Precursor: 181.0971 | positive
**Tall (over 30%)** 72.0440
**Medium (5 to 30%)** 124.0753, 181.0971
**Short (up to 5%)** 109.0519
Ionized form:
[M]+
Identify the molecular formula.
C9H13N2O2+
Determine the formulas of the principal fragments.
72.0440 C3H6NO+
Detected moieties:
carbamate, pyridine
What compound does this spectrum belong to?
pyridostigmine
In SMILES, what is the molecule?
CN(C)C(=O)Oc1ccc[n+](C)c1
Instrument:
Orbitrap ID-X
CE:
NCE 30
